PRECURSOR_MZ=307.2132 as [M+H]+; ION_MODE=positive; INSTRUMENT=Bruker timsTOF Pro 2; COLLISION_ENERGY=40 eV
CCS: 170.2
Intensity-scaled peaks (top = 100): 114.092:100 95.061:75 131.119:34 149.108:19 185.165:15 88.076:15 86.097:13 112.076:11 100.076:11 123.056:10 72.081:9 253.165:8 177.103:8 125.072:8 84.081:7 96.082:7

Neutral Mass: 306.2056
Fragments: 131.119 C6H15N2O+, 114.092 C6H12NO+, 95.061 C5H7N2+
Diagnostic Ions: 100.076 = methylene-morpholinium
Formula: C16H26N4O2
Groups: amide, tertiary amine, morpholine, pyrazole
Smiles: C1C(CN(CC2CC2)C(=O)Cc2cnn(C)c2)OCCN1C
Name: N-(cyclopropylmethyl)-2-(1-methyl-1H-pyrazol-4-yl)-N-[(4-methylmorpholin-2-yl)methyl]acetamide
